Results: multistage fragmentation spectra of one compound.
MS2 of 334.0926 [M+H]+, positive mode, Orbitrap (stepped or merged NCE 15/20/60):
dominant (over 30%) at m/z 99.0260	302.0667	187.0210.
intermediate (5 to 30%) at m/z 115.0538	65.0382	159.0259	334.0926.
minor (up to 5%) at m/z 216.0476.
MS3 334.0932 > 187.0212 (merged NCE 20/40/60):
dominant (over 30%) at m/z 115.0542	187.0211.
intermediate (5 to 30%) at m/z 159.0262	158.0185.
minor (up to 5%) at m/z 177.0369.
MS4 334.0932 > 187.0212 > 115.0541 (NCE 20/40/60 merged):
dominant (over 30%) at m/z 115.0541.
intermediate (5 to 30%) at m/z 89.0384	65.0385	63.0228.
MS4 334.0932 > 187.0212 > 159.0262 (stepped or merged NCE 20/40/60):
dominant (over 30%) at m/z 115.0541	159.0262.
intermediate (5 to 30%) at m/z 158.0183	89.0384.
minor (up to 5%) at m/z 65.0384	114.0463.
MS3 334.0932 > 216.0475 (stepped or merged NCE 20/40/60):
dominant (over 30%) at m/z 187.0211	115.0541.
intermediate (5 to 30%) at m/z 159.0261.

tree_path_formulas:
C17H20NO2S2+ -(C6H13NOS)-> C11H7OS+ -(CO)-> C10H7S+
C17H20NO2S2+ -(C5H10OS)-> C12H10NOS+
formula	C17H19NO2S2
smiles	COC1(CNC(=O)c2ccc(-c3ccsc3)cc2)CCSC1
